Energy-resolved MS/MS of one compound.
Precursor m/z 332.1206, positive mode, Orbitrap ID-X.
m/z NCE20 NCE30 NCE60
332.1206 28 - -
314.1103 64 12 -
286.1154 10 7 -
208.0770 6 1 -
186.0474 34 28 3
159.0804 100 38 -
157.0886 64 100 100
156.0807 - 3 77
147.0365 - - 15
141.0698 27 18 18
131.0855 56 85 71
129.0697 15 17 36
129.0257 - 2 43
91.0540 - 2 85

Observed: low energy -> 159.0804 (C11H11O+) base peak; high energy -> 157.0886 (C11H11N+) base peak.
Name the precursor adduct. [M+H]+. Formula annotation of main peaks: 314.1103 C17H14F2N3O+, 286.1154 C16H14F2N3+, 186.0474 C7H6F2N3O+, 159.0804 C11H11O+, 157.0886 C11H11N+, 156.0807 C11H10N+, 141.0698 C11H9+, 131.0855 C10H11+. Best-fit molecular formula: C17H15F2N3O2. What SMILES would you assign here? O=C(c1cc(C(F)F)ncn1)N1CCC2(C1)OCc1ccccc12.
